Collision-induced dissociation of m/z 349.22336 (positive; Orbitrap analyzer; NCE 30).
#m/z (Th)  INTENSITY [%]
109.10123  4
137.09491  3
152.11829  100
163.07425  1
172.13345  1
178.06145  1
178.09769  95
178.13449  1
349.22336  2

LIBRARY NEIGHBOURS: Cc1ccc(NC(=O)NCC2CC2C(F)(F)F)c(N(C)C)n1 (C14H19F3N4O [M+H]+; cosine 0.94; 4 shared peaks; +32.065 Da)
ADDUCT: [M+H]+
FORMULA: C18H28N4O3
SMILES: N(C(=O)NC(C)C1CC(C(=O)O)C1(C)C)c1ccc(C)nc1N(C)C
